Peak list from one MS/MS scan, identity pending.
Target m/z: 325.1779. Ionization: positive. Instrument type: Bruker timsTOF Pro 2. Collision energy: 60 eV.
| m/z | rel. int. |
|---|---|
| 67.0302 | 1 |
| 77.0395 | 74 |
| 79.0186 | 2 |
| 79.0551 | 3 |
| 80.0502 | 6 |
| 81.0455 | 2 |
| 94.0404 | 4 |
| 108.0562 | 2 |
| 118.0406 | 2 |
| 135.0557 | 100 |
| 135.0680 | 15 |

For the [M+H]+ case the neutral comes to 325.1779 - 1.0073 = 324.1706 Da.
Against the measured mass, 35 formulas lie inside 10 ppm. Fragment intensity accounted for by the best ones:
C14H21FN6O2 -1.2 ppm, 100%
C17H20N6O +2.4 ppm, 100%
C15H25N4O2P -2.7 ppm, 100%
C16H24N2O5 +6.5 ppm, 100%
Tied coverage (C17H20N6O / C16H24N2O5). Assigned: C17H20N6O | +2.4 ppm | RDBE 11
Reading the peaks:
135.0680 C6H7N4+, loss of C11H14N2O
135.0557 C7H7N2O+, loss of C10H14N4
These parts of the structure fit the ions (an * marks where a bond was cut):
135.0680 *Nc1ccnc2ccnn12
135.0557 *C(=O)c1cc(C2CC2)n(*)n1
So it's CC(C)(C)n1nc(C(=O)Nc2ccnc3ccnn23)cc1C1CC1, which fits C17H20N6O.
